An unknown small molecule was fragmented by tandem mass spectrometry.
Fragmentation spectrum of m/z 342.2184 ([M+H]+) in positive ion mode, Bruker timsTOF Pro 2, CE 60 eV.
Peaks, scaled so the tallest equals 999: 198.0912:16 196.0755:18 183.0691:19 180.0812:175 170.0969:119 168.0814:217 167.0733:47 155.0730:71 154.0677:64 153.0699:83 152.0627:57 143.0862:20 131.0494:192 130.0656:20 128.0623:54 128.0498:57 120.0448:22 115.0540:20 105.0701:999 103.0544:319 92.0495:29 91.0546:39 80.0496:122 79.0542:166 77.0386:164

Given [M+H]+, one obtains M = 342.2184 - 1.0073 = 341.2111 Da.
10 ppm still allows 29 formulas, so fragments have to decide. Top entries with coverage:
C20H27N3O2 +2.3 ppm, 97%
C13H24FN9O +6.9 ppm, 75%
C25H27N -9.5 ppm, 89%
m/z 120.0448: C7H6NO+ (C20H27N3O2); unassigned (C25H27N).
Scoring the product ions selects C20H27N3O2 (mass error +2.3 ppm, RDBE 9).
Sub-formulas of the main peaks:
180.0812 C13H10N+, loss of C7H18N2O2
170.0969 C12H12N+, loss of C8H16N2O2
168.0814 C12H10N+, loss of C8H18N2O2
153.0699 C12H9+, loss of C8H19N3O2
105.0701 C8H9+, loss of C12H19N3O2
103.0544 C8H7+, loss of C12H21N3O2
80.0496 C5H6N+, loss of C15H22N2O2
79.0542 C6H7+, loss of C14H21N3O2
77.0386 C6H5+, loss of C14H23N3O2; phenyl
Structural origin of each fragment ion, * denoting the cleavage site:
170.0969 *c1cccn1CCc1ccccc1
168.0814 *c1cccn1CCc1ccccc1
105.0701 *CCc1ccccc1
103.0544 *CCc1ccccc1
Answer: C20H27N3O2, CC(O)CN1CCN(C(=O)c2cccn2CCc2ccccc2)CC1
